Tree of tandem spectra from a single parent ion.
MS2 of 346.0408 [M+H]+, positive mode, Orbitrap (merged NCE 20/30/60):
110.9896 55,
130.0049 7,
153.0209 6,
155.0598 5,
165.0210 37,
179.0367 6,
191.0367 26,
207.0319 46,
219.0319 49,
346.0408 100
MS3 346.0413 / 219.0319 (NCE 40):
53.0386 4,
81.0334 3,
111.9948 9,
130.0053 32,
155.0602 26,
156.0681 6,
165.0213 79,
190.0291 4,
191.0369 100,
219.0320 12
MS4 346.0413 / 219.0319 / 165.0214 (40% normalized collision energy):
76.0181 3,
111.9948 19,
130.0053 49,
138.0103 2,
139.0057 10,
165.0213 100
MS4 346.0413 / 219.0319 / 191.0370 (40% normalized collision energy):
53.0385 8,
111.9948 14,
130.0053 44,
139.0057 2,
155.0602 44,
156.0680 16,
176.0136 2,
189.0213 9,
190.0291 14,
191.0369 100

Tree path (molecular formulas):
C16H13ClN3O2S+, minus C5H5NOS gives C11H8ClN2O+, minus C3H2O gives C8H6ClN2+
C16H13ClN3O2S+, minus C5H5NOS gives C11H8ClN2O+, minus CO gives C10H8ClN2+
1. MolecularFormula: C16H12ClN3O2S
2. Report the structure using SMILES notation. C1c2c(nc3ccc(Cl)cn3c2=O)CCN1C(=O)c1ccsc1
